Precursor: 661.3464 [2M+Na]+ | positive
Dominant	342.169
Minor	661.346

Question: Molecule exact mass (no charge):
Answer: 319.1784
Question: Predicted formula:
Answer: C18H25NO4
Question: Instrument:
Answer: Bruker timsTOF Pro 2
Question: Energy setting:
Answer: stepped 20/40/60 eV
Question: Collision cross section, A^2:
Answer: 268.2
